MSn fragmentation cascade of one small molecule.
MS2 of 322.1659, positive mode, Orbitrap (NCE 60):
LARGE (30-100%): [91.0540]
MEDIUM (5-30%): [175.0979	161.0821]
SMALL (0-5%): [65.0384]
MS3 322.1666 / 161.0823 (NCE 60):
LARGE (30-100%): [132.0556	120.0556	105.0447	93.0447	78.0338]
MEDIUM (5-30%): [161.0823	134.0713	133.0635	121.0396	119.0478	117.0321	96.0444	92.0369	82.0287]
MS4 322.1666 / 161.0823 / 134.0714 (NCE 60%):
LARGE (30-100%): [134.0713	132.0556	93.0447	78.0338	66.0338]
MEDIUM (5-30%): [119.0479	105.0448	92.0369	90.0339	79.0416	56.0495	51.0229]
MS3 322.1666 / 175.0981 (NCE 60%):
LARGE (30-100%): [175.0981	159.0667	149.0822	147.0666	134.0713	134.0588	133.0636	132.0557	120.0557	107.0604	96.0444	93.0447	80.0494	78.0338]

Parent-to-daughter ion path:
C18H20N5O+, minus C10H11NO gives C8H9N4+, minus CHN gives C7H8N3+
C18H20N5O+, minus C9H9NO gives C9H11N4+
Q: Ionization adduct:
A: [M+H]+
Q: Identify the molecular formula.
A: C18H19N5O
Q: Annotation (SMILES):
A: Cn1c(N2CCN(Cc3ccccc3)C(=O)C2)nc2cccnc21
